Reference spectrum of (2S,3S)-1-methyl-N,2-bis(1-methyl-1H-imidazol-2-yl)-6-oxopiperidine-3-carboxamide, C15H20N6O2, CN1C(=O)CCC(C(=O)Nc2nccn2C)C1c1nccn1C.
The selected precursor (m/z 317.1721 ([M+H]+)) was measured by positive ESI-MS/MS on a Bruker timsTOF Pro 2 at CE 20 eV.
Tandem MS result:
98.072	39	C4H8N3+
124.051	532	C5H6N3O+
124.087	116	C6H10N3+
163.087	138	C9H11N2O+
189.067	77	C10H9N2O2+
194.093	176	C9H12N3O2+
194.129	999	C10H16N3O+
204.077	34	C10H10N3O2+
220.108	413	C11H14N3O2+
235.119	112	C11H15N4O2+
286.130	347	C14H16N5O2+
317.173	601	C15H21N6O2+
Ion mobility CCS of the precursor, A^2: 174.9
